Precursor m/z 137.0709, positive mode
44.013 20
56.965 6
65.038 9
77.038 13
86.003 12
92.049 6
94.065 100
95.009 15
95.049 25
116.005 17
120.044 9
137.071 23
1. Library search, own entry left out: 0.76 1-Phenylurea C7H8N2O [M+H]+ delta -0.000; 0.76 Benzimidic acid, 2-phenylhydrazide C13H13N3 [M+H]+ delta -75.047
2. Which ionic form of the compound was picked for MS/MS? [M+H]+
3. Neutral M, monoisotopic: 136.0637
4. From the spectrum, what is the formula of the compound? C7H8N2O
5. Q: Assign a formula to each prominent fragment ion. 94.065 C6H8N+; 77.038 C6H5+; 44.013 CH2NO+
6. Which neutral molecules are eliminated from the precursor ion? CHNO (isocyanic acid) to 94.065
7. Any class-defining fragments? 77.038 = phenyl
8. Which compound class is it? Aniline and substituted anilines
9. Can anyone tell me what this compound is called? 3-aminobenzamide
10. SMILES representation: NC(=O)c1cccc(N)c1
11. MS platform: Orbitrap ID-X
12. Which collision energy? stepped or merged NCE 20/30/60
